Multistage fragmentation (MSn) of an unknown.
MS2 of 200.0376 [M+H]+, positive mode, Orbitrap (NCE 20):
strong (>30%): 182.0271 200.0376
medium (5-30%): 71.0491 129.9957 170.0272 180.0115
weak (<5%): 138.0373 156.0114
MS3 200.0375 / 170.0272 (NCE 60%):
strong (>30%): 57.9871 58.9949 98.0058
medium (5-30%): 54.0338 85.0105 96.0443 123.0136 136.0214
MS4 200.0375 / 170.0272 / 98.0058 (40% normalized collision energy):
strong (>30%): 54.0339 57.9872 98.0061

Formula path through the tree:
C8H10NO3S+, minus CH2O gives C7H8NO2S+, minus C3H4O2 gives C4H4NS+
Formula	C8H9NO3S
Smiles	OC(=O)c1cnc(C2CCCO2)s1
